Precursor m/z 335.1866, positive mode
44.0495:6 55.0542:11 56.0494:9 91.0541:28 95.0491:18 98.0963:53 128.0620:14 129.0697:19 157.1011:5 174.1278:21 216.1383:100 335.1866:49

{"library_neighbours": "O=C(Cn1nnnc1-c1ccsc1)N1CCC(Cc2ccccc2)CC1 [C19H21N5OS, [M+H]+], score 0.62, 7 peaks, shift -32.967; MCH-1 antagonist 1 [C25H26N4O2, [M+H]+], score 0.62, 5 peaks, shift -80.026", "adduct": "[M+H]+", "formula": "C20H22N4O", "diagnostic_ions": "91.0541 = benzyl/tropylium", "smiles": "n1(CC(=O)N2CCCCCC2c2ccccc2)nnc2ccccc21", "instrument": "Orbitrap ID-X, MSn scans merged into one pseudo-MS2", "collision_energy": "stepped or merged NCE 20/30/40/60"}
